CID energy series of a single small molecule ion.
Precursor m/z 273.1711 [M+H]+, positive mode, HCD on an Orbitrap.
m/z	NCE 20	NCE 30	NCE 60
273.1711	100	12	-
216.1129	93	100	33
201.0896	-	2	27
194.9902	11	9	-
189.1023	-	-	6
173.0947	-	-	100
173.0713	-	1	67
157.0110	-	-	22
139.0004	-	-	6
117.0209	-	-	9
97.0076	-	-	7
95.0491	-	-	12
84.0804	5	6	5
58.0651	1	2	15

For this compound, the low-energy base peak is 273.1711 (C15H21N4O+) and the high-energy base peak is 173.0947 (C10H11N3+).
Question: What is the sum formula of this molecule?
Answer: C15H20N4O
Question: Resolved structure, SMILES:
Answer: c1c(OC)ccc2nc(N3CCN(C)CC3)c(C)nc12
